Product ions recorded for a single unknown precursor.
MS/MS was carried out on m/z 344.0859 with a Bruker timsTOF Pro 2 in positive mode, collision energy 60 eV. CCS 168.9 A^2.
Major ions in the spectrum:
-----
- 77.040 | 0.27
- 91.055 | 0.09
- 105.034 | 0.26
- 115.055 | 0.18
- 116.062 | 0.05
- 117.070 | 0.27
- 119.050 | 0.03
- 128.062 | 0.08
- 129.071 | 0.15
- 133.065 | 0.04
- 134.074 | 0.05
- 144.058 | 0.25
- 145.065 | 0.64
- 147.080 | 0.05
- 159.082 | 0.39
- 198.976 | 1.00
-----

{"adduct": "[M+H]+", "fragments": "198.976 C8H8BrO+, 159.082 C11H11O+, 145.065 C10H9O+", "diagnostic_ions": "91.055 = benzyl/tropylium, 77.040 = phenyl", "formula": "C15H22BrNO3", "rdbe": "5", "groups": "amide; alcohol; methoxy; benzene ring; aryl bromide", "name": "N-{2-[(3-bromo-4-methoxyphenyl)methyl]-3-hydroxypropyl}butanamide", "smiles": "CCCC(=O)NCC(CO)Cc1ccc(OC)c(Br)c1"}
